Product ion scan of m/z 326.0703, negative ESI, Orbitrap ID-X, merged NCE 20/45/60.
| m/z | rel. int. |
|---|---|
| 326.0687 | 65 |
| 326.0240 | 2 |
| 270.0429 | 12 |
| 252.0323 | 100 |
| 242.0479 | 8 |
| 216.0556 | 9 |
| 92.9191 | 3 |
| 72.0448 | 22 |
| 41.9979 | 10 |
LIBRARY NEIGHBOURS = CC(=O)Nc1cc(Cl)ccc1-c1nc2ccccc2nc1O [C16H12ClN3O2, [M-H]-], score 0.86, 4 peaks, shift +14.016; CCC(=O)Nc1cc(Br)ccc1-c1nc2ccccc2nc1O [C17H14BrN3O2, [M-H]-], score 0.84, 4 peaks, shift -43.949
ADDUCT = [M-H]-
NEUTRAL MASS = 327.0775
CANDIDATE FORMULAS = C17H14ClN3O2 (+0.4 ppm), C15H10FN5O3 (+2.5 ppm), C14H15ClFN3O3 (-3.1 ppm), C6H17Cl2F2N7O2 (-4.0 ppm), C15H19ClNO3P (-4.7 ppm); 33 CHNOPSFCl formulas within 5 ppm
FORMULA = C17H14ClN3O2
PRECURSOR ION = C17H13ClN3O2-
FRAGMENTS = 270.0429 C14H9ClN3O-; 252.0323 C14H7ClN3-; 242.0479 C13H9ClN3-; 41.9979 CNO-
SMILES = CCC(=O)Nc1ccccc1-c1nc2cc(Cl)ccc2[nH]c1=O
